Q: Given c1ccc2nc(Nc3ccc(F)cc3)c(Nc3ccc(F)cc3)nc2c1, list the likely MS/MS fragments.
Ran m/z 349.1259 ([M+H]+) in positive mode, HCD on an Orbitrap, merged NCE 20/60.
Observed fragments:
above 30% of base peak | 238.0779 [C14H9FN3+], 349.1260 [C20H15F2N4+]
5-30% | 65.0383, 92.0492 [C6H6N+], 110.0398 [C6H5FN+], 218.0716 [C14H8N3+], 228.0935, 237.0702
below 5% | 83.0289, 93.0570, 95.0488, 107.0601, 112.0554 [C6H7FN+], 132.0554, 211.0670, 239.0857
